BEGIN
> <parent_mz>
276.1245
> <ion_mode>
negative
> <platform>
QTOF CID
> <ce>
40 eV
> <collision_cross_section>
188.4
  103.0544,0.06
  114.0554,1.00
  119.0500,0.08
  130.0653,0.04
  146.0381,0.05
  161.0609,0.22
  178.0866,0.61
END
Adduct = [M-H]-
Neutral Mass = 277.1314
Fragments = 178.0866 C10H12NO2-, 161.0609 C10H9O2-, 119.0500 C8H7O-, 114.0554 C5H8NO2-, 103.0544 C8H7-
Formula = C15H19NO4
Smiles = COc1cccc(CCC(=O)N2CCC(C(=O)O)C2)c1
Name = 1-[3-(3-methoxyphenyl)propanoyl]pyrrolidine-3-carboxylic acid
